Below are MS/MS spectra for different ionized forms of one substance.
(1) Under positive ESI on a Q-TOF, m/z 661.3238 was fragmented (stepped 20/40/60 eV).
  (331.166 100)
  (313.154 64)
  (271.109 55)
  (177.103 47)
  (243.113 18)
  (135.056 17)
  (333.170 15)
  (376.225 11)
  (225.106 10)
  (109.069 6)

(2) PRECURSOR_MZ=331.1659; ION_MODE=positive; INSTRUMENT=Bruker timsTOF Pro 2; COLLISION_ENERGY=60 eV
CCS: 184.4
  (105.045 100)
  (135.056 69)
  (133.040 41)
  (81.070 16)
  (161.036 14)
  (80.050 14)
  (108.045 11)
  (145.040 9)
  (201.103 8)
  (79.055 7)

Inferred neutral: 330.1583 from 661.3238 as [2M+H]+; 330.1586 from 331.1659 as [M+H]+
formula: C18H22N2O4
fragments: from the [2M+H]+ precursor, 331.166 C18H23N2O4+; 313.154 C18H21N2O3+; 271.109 C15H15N2O3+; 243.113 C14H15N2O2+; 177.103 C10H13N2O+
smiles: CC(C)Oc1ccc(C#N)cc1NC(=O)CC1(C(=O)O)CCCC1
